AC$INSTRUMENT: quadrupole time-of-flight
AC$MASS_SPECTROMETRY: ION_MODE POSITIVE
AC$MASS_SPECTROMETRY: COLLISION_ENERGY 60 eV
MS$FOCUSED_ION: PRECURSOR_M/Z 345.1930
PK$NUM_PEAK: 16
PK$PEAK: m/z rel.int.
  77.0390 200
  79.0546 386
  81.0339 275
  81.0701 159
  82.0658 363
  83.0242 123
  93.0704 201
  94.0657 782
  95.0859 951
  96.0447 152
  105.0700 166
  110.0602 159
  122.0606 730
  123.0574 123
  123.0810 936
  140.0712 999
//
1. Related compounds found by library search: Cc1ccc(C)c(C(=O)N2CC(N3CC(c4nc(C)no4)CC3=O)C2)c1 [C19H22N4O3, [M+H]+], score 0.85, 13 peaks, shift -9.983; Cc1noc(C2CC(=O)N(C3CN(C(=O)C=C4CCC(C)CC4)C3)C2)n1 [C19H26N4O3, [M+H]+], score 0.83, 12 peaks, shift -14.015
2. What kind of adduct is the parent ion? [M+H]+
3. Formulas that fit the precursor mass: C18H24N4O3 (+2.6 ppm), C17H28O7 (+6.5 ppm), C15H28N4O3S (-7.2 ppm), C23H24N2O (-9.1 ppm); 42 CHNOPSFCl formulas within 10 ppm
4. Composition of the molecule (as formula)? C18H24N4O3
5. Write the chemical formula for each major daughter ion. 123.0810 C8H11O+; 95.0859 C7H11+; 94.0657 C6H8N+
6. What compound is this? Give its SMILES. C1(=CC(=O)N2CC(N3CC(c4nc(C)no4)CC3=O)C2)CCCCC1
7. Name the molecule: 1-[1-(2-cyclohexylideneacetyl)azetidin-3-yl]-4-(3-methyl-1,2,4-oxadiazol-5-yl)pyrrolidin-2-one
